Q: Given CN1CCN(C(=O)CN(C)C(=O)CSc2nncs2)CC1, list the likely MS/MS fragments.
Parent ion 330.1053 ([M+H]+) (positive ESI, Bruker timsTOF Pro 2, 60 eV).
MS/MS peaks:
> 70.0672 4 [C4H8N+]
> 88.0223 5 [C3H6NS+]
> 99.0922 7 [C5H11N2+]
> 101.1079 48 [C5H13N2+]
> 112.0396 7 [C5H6NO2+]
> 130.9738 63 [C3H3N2S2+]
> 144.9862 4
> 158.9683 100 [C4H3N2OS2+]
